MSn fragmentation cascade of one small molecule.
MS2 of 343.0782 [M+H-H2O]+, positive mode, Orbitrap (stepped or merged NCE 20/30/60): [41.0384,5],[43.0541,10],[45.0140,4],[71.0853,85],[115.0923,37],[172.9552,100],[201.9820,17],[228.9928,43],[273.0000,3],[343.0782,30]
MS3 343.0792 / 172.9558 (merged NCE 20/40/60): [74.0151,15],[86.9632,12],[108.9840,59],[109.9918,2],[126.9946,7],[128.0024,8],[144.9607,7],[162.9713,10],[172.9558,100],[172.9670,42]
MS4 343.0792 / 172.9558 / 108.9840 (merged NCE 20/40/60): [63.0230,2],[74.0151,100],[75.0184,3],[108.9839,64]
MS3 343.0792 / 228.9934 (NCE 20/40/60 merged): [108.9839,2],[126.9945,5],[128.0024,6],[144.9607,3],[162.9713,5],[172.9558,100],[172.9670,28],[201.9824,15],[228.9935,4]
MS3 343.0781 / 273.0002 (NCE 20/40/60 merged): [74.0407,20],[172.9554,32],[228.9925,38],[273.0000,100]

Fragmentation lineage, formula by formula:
C14H18BCl2N2O3+, minus C7H15BN2O2 gives C7H3Cl2O+, minus CHClO gives C6H2Cl+
C14H18BCl2N2O3+, minus C5H11BO2 gives C9H7Cl2N2O+
C14H18BCl2N2O3+, minus C5H10 gives C9H8BCl2N2O3+
Question: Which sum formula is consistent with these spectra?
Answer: C14H19BCl2N2O4
Question: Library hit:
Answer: Ixazomib
Question: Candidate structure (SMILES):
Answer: CC(C)CC(NC(=O)CNC(=O)c1cc(Cl)ccc1Cl)B(O)O
